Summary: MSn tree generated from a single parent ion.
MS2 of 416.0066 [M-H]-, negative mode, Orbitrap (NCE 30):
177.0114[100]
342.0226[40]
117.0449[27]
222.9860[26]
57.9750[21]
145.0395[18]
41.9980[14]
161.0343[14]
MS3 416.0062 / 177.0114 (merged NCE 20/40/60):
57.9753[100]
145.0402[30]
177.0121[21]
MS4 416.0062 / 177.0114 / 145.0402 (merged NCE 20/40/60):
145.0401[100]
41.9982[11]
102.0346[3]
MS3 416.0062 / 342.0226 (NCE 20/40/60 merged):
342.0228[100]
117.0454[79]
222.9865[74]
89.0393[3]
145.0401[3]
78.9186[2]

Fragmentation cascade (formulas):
C18H15BrN3O2S-, minus C10H10BrNO gives C8H5N2OS-, minus S gives C8H5N2O-
MolecularFormula: C18H16BrN3O2S. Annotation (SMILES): c1(Br)cc(C)c(NC(=O)Cn2nc(-c3ccccc3)oc2=S)c(C)c1. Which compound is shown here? N-(4-bromo-2,6-dimethylphenyl)-2-(5-phenyl-2-thioxo-1,3,4-oxadiazol-3(2H)-yl)acetamide.
